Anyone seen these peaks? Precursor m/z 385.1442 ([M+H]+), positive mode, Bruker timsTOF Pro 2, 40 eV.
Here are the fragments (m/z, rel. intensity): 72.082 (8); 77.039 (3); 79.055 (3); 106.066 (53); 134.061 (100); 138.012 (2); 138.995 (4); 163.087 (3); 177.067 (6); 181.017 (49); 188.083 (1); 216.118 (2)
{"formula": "C20H21ClN4O2", "smiles": "Cc1ccncc1CC(=O)N(Cc1nnc(-c2ccccc2Cl)o1)C(C)C"}
